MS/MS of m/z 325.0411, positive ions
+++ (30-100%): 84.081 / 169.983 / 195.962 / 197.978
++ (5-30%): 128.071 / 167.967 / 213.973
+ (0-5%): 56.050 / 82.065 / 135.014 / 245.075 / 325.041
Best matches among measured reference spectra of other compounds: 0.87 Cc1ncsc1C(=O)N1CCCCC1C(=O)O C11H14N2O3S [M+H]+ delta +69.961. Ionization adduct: [M+H]+. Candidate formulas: C12H7ClF2N6O (+0.1 ppm), C14H13ClN2O3S (+0.9 ppm), C17H9ClF4 (+2.9 ppm), C15H6ClFN6 (+3.6 ppm), C10H11F6O3P (-3.6 ppm); 58 CHNOPSFCl formulas within 5 ppm. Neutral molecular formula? C14H13ClN2O3S. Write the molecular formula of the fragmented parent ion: C14H14ClN2O3S+. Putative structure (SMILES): O=C(O)C1CCCCN1C(=O)c1sc2ncccc2c1Cl. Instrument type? Orbitrap ID-X. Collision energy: NCE 45.
